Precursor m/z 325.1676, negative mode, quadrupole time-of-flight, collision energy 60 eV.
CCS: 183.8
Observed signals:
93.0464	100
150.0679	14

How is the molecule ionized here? [M-H]-
What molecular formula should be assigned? C18H22N4O2
Which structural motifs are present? amide, urea, benzene ring, pyridine
Deduced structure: Cc1cc(C)cc(C(C)NC(=O)NCC(=O)Nc2cccnc2)c1
